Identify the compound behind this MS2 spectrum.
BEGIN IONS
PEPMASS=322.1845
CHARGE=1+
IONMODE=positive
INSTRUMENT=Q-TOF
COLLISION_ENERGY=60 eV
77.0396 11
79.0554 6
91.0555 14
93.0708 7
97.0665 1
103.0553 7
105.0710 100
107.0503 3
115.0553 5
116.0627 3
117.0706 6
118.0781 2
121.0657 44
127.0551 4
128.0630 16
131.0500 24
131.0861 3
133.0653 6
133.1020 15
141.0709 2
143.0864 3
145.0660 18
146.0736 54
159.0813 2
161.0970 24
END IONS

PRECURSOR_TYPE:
[M+H]+
What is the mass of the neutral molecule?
321.1763
What's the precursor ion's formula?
C18H28NO2S+
Main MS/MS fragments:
161.0970 C11H13O+; 146.0736 C10H10O+; 145.0660 C10H9O+; 133.1020 C10H13+; 131.0500 C9H7O+; 128.0630 C10H8+; 121.0657 C8H9O+; 105.0710 C8H9+
Can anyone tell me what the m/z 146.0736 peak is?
C10H10O+
Precursor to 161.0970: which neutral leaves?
C7H15NOS
Diagnostic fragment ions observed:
91.0555 = benzyl/tropylium; 77.0396 = phenyl
Empirical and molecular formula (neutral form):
C18H27NO2S
Index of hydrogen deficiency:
6
Which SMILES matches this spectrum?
c12cc(C)ccc1C(NCC1(SC)CCOCC1)CCCO2
